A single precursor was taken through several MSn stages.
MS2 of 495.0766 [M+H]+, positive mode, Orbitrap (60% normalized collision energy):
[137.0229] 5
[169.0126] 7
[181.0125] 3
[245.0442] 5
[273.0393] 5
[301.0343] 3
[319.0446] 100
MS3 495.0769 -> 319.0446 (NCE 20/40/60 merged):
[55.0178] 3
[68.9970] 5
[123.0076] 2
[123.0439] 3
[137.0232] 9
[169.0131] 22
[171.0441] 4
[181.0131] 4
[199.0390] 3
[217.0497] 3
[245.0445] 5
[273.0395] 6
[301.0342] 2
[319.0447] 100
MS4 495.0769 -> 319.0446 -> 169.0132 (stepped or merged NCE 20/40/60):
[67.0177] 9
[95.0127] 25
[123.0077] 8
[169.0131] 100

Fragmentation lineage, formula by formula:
C21H19O14+ -(C6H8O6)-> C15H11O8+
1. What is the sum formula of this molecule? C21H18O14
2. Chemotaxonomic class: Phenylpropanoids and polyketides / Flavonoids
3. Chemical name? Hibifolin
4. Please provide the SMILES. O=C(O)C1OC(Oc2c(O)cc(O)c3c(=O)c(O)c(-c4ccc(O)c(O)c4)oc23)C(O)C(O)C1O
